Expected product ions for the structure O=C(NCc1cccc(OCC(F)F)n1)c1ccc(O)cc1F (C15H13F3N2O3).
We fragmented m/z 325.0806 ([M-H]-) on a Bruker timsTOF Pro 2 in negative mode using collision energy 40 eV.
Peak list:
91.0192 60
105.0217 32
110.0176 205
111.0253 999
118.0301 26
133.0170 28
138.0125 68
146.0247 26
211.0511 24
239.0464 119
305.0731 23
325.0836 39
Collision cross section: 180.0
